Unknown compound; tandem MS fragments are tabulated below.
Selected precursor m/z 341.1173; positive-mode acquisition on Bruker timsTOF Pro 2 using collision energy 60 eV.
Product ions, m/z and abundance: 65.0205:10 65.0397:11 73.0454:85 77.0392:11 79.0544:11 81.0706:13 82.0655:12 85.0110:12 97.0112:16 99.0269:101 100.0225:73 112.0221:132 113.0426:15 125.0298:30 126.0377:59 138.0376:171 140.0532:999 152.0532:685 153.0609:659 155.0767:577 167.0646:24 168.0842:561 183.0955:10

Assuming [M+H]+, what neutral mass results? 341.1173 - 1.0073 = 340.1100 Da.
83 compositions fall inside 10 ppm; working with C13H22F2N2O2S2 (+2.8 ppm; RDBE 3).
Main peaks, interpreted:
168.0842 C9H14NS+, loss of C4H9F2NO2S
155.0767 C8H13NS+, loss of C5H10F2NO2S
153.0609 C8H11NS+, loss of C5H12F2NO2S
152.0532 C8H10NS+, loss of C5H13F2NO2S
140.0532 C7H10NS+, loss of C6H13F2NO2S
138.0376 C7H8NS+, loss of C6H15F2NO2S
112.0221 C5H6NS+, loss of C8H17F2NO2S
Pieces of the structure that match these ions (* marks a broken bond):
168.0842 *CCc1nc(C(C)(C)C)cs1
155.0767 *Cc1nc(C(C)(C)C)cs1
153.0609 *Cc1nc(C(C)(C)C)cs1
152.0532 *Cc1nc(C(C)(C)C)cs1
Confirmed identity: N-[2-(4-tert-butyl-1,3-thiazol-2-yl)ethyl]-3,3-difluorobutane-1-sulfonamide, C13H22F2N2O2S2, CC(F)(F)CCS(=O)(=O)NCCc1nc(C(C)(C)C)cs1
